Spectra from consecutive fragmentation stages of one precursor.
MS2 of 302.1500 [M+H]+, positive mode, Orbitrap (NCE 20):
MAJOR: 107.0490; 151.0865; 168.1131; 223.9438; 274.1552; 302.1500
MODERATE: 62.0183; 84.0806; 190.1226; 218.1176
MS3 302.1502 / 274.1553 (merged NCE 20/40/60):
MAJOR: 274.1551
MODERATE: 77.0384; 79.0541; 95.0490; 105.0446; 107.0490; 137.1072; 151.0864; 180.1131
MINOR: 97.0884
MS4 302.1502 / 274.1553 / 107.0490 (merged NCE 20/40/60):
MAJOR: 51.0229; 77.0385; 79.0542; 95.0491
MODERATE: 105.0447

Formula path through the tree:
C16H20N3O3+, minus CO gives C15H20N3O2+, minus C8H13N3O gives C7H7O+
{"formula": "C16H19N3O3", "name": "1-[4-(5-AMINO-1,2-OXAZOL-3-YL)PIPERIDIN-1-YL]-2-PHENOXYETHAN-1-ONE", "smiles": "c1ccc(OCC(=O)N2CCC(c3cc(N)on3)CC2)cc1"}
